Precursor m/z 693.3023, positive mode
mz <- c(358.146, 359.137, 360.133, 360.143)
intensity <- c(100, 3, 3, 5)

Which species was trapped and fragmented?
[2M+Na]+
Monoisotopic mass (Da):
335.1555
Determine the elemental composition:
C18H25NO3S
Which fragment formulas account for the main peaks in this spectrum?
358.146 C18H25NNaO3S+
Instrument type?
Bruker timsTOF Pro 2
Energy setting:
20 eV
Collision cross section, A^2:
267.8
